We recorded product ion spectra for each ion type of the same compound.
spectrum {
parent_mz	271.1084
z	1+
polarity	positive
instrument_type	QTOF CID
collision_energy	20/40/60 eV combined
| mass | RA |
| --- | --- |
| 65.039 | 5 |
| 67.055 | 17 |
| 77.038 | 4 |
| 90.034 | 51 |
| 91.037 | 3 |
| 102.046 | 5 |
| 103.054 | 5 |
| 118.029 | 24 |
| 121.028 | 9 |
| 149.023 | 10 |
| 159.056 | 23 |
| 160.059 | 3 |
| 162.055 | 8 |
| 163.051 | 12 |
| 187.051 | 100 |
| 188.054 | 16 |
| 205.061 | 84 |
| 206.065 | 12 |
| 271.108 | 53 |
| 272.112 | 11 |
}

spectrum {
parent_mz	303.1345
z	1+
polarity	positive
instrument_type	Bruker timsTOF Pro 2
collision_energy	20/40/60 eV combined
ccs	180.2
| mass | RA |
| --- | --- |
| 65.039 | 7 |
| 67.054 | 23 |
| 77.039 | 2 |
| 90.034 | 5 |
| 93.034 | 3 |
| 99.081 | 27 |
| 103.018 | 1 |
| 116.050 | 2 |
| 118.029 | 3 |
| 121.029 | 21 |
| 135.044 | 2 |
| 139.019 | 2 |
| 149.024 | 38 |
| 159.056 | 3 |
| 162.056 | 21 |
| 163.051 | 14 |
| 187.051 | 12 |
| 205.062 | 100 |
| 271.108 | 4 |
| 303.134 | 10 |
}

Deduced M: 302.1273 from 271.1084 as [M+H-CH3OH]+, 302.1272 from 303.1345 as [M+H]+.
- Provide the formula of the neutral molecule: C16H18N2O4
- Fragment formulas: from the [M+H-CH3OH]+ precursor, 205.061 C10H9N2O3+; 187.051 C10H7N2O2+; 163.051 C8H7N2O2+; 159.056 C9H7N2O+; 67.055 C5H7+
- Annotation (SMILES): O=C(OC1CCCC1OC)c1cccc(-c2nnc(C)o2)c1
